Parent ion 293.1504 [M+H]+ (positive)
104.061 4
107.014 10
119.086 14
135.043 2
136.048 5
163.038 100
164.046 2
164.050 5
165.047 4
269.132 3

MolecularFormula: C15H20N2O4. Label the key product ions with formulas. 163.038 C9H7O3+; 107.014 C6H3O2+; 104.061 C8H8+. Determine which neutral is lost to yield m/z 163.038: C6H14N2O. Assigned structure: CCN(C)C(=O)C(C)NC(=O)c1ccc2c(c1)OCCO2. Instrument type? Bruker timsTOF Pro 2. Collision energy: 40 eV. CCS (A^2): 241.2.
